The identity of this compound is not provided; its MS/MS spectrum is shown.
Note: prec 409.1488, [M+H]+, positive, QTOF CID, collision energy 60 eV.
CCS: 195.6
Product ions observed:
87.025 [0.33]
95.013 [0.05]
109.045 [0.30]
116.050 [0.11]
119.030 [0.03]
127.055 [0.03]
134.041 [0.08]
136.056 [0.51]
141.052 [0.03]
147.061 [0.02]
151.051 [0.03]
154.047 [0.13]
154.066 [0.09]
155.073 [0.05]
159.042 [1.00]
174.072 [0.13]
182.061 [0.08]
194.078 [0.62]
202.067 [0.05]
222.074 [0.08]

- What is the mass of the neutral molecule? 408.1409
- What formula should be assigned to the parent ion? C19H20F3N4O3+
- Main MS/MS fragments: 202.067 C12H9FNO+; 159.042 C8H6F3+; 109.045 C7H6F+
- Write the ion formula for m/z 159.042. C8H6F3+
- Lost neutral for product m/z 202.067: C7H11F2N3O2
- Assigned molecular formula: C19H19F3N4O3
- RDBE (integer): 11
- Which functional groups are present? amide; lactam; benzene ring; trifluoromethyl
- Report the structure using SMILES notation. CCn1nc(C(=O)NC2CC(=O)N(Cc3ccccc3C(F)(F)F)C2)ccc1=O
